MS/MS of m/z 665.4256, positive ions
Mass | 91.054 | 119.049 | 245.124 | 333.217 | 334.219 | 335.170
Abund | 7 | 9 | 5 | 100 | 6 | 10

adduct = [2M+H]+
neutral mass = 332.2100
formula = C19H28N2O3
smiles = c1(C(=O)N2CCC(NC(=O)C(C)(O)CCC)CC2)ccc(C)cc1
instrument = Bruker timsTOF Pro 2
collision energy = stepped 20/40/60 eV
ccs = 269.1
